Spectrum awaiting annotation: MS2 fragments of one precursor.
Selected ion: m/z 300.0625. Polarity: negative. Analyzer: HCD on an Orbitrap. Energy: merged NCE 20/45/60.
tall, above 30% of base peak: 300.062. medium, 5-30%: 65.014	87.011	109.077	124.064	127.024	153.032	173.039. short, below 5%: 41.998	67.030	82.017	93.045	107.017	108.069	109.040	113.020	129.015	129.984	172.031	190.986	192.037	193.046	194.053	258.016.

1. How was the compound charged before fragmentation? [M-H]-
2. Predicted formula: C12H13F2N3O2S
3. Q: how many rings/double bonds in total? 7
4. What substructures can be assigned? aniline nitrogen; sulfonamide; benzene ring; imidazole; aryl fluoride
5. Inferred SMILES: CC(C)n1cnc(S(=O)(=O)Nc2ccc(F)c(F)c2)c1
